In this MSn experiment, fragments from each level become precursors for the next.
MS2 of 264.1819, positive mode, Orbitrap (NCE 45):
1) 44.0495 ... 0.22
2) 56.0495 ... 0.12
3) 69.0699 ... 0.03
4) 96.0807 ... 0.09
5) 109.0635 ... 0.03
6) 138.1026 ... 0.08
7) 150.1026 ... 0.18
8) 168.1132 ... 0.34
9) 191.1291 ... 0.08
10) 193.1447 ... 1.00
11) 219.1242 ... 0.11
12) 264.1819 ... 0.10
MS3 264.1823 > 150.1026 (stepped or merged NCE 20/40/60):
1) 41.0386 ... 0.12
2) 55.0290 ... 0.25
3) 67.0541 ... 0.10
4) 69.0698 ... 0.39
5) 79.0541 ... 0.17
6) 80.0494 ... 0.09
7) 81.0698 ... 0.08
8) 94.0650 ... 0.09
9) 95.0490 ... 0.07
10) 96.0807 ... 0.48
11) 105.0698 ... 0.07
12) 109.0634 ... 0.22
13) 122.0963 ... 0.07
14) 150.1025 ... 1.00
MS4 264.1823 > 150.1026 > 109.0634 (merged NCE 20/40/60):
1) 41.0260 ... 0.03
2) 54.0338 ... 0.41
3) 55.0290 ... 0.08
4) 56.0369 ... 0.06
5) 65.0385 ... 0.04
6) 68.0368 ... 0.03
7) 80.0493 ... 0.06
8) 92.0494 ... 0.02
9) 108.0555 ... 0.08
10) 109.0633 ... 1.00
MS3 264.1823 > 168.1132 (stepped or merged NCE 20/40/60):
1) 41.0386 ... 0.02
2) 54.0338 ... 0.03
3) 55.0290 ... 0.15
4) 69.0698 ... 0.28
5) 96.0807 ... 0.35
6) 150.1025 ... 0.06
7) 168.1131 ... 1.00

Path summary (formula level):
C13H22N5O+ -(C5H10N2O)-> C8H12N3+ -(C3H5)-> C5H7N3+
- Precursor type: [M+H]+
- Formula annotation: C13H21N5O
- Suggested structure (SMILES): CCNC(=O)N1CCn2c(nnc2C2CCCC2)C1
